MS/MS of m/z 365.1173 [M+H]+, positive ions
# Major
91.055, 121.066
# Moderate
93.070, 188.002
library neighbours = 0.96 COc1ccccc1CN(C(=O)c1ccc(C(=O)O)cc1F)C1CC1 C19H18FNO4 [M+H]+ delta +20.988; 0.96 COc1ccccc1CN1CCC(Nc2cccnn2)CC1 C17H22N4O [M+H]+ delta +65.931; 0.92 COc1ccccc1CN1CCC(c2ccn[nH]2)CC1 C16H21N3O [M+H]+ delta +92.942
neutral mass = 364.1093
candidate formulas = C17H20N2O5S (+2.0 ppm), C23H13FN4 (-6.6 ppm), C14H24N2O5S2 (-7.3 ppm), C11H25O11P (-9.4 ppm), C14H22ClFN4O2S (-9.8 ppm); 124 CHNOPSFCl formulas within 10 ppm
formula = C17H20N2O5S
fragments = 188.002 C6H6NO4S+, 121.066 C8H9O+, 93.070 C7H9+, 91.055 C7H7+
diagnostic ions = 91.055 = benzyl/tropylium
smiles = CNS(=O)(=O)c1cc(C(=O)N(Cc2ccccc2OC)C2CC2)co1
instrument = Bruker timsTOF Pro 2
collision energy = 40 eV
ccs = 185.3
